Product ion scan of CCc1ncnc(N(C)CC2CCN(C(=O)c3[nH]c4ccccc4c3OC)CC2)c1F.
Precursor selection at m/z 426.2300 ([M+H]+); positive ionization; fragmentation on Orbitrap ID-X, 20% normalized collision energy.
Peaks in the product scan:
>30%:
174.055, 279.162
5-30%:
253.182, 426.230
<5%:
98.096
